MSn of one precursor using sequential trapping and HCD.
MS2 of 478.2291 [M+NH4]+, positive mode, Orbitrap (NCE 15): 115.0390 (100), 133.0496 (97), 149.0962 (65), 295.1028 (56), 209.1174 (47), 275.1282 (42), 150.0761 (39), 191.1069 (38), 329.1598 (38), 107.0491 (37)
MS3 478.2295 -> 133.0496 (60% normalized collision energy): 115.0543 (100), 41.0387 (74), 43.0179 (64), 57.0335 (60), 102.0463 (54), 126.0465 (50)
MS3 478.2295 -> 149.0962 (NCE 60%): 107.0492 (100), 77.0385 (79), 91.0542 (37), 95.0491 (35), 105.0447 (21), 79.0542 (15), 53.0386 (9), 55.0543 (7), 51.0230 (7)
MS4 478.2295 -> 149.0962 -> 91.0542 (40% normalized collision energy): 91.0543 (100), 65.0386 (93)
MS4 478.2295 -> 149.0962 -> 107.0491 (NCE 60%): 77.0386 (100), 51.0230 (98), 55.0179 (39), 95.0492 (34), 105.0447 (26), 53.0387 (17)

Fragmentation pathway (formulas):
C21H36NO11+ -(C16H27NO7)-> C5H9O4+
C21H36NO11+ -(C11H23NO10)-> C10H13O+ -(C3H6O)-> C7H7+
C21H36NO11+ -(C11H23NO10)-> C10H13O+ -(C3H6)-> C7H7O+
{"formula": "C21H32O11", "class": "Fatty Acyls / Fatty acyl glycosides", "np_class": "Shikimates and Phenylpropanoids > Phenylethanoids (C6-C2)", "smiles": "CC(CCc1ccc(O)cc1)OC1OC(COC2OCC(O)(CO)C2O)C(O)C(O)C1O", "reported_from": "Parthenocissus tricuspidata, Betula pubescens, Betula platyphylla, among others"}
